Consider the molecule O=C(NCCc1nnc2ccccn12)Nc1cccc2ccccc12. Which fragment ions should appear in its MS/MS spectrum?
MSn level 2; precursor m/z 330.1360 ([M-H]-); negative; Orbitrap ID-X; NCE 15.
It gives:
**major, 30-100%** 142.065 [C10H8N-]
**moderate, 5-30%** 41.998 [CNO-], 187.062 [C9H7N4O-], 284.096, 330.135 [C19H16N5O-]
